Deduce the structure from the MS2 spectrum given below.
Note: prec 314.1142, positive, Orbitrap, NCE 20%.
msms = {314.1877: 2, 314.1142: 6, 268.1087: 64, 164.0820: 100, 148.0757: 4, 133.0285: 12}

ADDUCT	[M+H]+
FRAGMENTS	268.1087 C15H14N3O2+; 164.0820 C8H10N3O+; 148.0757 C9H10NO+; 133.0285 C8H5O2+
NEUTRAL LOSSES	CH2O2 (formic acid (or H2O + CO)) to 268.1087
FORMULA	C16H15N3O4
RDBE	11
SMILES	Cc1cc(C(=O)N2CCOc3ccccc3C2C(=O)O)ncn1
